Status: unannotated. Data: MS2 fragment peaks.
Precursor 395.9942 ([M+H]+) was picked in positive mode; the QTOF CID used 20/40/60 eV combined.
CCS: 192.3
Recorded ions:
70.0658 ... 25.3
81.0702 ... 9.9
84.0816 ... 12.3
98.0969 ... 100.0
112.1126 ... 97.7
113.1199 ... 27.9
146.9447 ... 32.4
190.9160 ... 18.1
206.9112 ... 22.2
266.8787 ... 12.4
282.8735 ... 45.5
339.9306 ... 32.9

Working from [M+H]+: M = 395.9942 - 1.0073 = 394.9869 Da.
Elemental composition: C13H18BrNO4S2, +2.2 ppm, RDBE 5.
What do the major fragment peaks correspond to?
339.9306 C9H11BrNO4S2+, loss of butene (C4H8)
282.8735 C6H4BrO4S2+, loss of C7H15N
206.9112 C5H4BrO2S+, loss of C8H15NO2S
190.9160 C5H4BrOS+, loss of C8H15NO3S
112.1126 C7H14N+, loss of C6H5BrO4S2
98.0969 C6H12N+, loss of C7H7BrO4S2
70.0658 C4H8N+, loss of C9H11BrO4S2
Annotated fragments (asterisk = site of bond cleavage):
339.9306 *N(C1CC1)S(=O)(=O)c1sc(C(=O)OC)cc1Br
282.8735 *S(=O)(=O)c1sc(C(=O)OC)cc1Br
206.9112 *OC(=O)c1cc(Br)c(*)s1
190.9160 *C(=O)c1cc(Br)c(*)s1
Here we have methyl 4-bromo-5-[cyclopropyl(2-methylpropyl)sulfamoyl]thiophene-2-carboxylate, C13H18BrNO4S2, whose SMILES is COC(=O)c1cc(Br)c(S(=O)(=O)N(CC(C)C)C2CC2)s1.
